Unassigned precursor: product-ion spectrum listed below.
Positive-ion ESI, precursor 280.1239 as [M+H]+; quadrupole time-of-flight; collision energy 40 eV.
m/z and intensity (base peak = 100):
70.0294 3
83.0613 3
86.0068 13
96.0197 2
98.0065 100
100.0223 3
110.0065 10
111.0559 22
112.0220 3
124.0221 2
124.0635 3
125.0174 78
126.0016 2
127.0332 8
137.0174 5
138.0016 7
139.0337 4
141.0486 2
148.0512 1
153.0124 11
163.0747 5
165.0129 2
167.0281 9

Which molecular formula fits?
C12H17N5OS
Which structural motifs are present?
amide; thiazole
SMILES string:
CN(Cc1nccs1)C(=O)c1cn(C(C)(C)C)nn1
